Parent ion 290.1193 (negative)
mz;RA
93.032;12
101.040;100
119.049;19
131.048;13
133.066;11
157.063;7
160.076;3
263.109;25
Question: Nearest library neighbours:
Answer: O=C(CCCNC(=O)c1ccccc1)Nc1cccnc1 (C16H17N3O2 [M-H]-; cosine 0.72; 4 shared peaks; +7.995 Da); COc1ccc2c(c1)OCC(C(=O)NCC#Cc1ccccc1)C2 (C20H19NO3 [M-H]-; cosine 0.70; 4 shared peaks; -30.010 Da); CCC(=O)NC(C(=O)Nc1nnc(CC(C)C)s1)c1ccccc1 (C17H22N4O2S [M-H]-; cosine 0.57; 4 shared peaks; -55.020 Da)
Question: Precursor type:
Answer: [M-H]-
Question: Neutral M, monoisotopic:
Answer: 291.1259
Question: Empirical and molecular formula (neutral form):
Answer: C19H17NO2
Question: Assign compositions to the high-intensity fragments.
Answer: 263.109 C18H15O2-; 133.066 C9H9O-; 131.048 C9H7O-; 119.049 C8H7O-; 101.040 C8H5-
Question: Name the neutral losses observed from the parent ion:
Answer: CHN (hydrogen cyanide) to 263.109
Question: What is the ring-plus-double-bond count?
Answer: 12
Question: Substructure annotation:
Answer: amide, benzene ring, alkyne
Question: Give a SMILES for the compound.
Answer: O=C(NCC#Cc1ccccc1)C1COc2ccccc2C1
Question: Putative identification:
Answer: N-(3-phenylprop-2-yn-1-yl)-3,4-dihydro-2H-1-benzopyran-3-carboxamide
Question: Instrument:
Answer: Bruker timsTOF Pro 2
Question: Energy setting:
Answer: 20/40/60 eV combined
Question: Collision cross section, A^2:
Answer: 182.0
